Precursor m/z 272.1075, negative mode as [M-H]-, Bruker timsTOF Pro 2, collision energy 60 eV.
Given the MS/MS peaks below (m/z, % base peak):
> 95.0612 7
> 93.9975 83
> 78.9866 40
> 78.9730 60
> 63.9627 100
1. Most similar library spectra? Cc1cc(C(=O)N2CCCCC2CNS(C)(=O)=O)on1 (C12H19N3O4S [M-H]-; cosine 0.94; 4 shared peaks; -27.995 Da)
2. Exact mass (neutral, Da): 273.1147
3. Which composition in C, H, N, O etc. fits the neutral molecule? C11H19N3O3S
4. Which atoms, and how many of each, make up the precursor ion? C11H18N3O3S-
5. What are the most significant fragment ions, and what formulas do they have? 95.0612 C5H7N2-, 93.9975 CH4NO2S-, 78.9866 CH3O2S-, 78.9730 HNO2S-, 63.9627 O2S-
6. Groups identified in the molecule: sulfonamide; pyrazole
7. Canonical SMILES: C(C)n1cc(C2OCCCC2NS(C)(=O)=O)cn1
